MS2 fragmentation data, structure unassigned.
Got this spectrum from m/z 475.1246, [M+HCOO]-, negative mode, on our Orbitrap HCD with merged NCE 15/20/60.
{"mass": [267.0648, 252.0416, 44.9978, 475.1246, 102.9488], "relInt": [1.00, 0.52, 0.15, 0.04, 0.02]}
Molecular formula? C22H22O9
Which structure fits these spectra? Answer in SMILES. COc1ccc(-c2coc3cc(OC4OC(CO)C(O)C(O)C4O)ccc3c2=O)cc1
Name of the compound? Ononin
